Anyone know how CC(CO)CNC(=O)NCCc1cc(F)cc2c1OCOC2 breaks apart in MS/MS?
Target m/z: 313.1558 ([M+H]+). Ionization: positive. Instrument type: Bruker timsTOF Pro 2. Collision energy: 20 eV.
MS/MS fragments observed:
> 30 %: 168.0829 283.1464
5–30 %: 90.0925 151.0561 194.0619
≤ 5 %: 198.0930 313.1563
CCS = 166.3
